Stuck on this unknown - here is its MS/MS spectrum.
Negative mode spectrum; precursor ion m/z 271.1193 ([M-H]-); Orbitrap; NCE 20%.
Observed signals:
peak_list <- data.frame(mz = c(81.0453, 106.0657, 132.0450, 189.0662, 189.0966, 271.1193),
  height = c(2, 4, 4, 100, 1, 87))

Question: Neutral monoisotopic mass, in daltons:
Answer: 272.1273
Question: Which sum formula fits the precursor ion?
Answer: C14H15N4O2-
Question: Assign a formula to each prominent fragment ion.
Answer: 189.0662 C10H9N2O2-; 132.0450 C8H6NO-; 106.0657 C7H8N-
Question: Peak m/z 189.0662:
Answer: C10H9N2O2-
Question: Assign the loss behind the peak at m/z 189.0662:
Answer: C4H6N2
Question: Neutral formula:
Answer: C14H16N4O2
Question: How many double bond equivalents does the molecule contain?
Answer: 9
Question: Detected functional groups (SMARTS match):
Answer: amide; benzene ring; pyrazole
Question: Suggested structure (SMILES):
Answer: CNC(=O)c1ccc(C)c(NC(=O)c2ccnn2C)c1
